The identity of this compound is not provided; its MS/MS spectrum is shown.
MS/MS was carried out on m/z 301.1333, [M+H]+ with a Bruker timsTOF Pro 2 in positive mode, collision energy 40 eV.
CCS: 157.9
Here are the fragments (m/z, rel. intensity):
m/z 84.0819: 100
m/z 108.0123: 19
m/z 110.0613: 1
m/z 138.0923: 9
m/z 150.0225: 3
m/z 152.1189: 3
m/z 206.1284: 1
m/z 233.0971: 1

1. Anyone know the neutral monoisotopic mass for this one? 300.1256
2. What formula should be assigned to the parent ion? C12H21N4O3S+
3. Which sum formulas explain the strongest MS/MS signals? 138.0923 C8H12NO+; 108.0123 C2H6NO2S+; 84.0819 C5H10N+
4. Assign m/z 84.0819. C5H10N+
5. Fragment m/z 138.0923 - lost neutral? C4H9N3O2S
6. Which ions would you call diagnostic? 84.0819 = tetrahydropyridinium (piperidine type)
7. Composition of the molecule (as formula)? C12H20N4O3S
8. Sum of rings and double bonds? 5
9. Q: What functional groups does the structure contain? amide; sulfonamide; piperidine; pyrazole
10. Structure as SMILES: CS(=O)(=O)NCCC(=O)N1CCCC(n2cccn2)C1
11. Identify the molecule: N-{3-oxo-3-[3-(1H-pyrazol-1-yl)piperidin-1-yl]propyl}methanesulfonamide
